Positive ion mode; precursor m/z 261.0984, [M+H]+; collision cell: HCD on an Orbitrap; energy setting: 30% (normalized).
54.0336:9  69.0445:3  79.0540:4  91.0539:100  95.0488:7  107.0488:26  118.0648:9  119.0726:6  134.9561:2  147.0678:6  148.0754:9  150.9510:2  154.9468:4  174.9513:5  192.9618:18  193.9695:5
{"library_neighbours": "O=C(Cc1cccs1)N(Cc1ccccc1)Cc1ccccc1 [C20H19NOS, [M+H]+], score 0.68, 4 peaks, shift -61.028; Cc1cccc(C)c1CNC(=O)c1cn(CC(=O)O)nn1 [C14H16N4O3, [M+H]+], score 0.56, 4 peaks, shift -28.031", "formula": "C12H12N4O3", "diagnostic_ions": "91.0539 = benzyl/tropylium", "class": "Organic nitro compounds", "groups": "amide; nitro; benzene ring; imidazole", "smiles": "O=C(Cn1ccnc1[N+](=O)[O-])NCc1ccccc1", "name": "Benznidazole"}
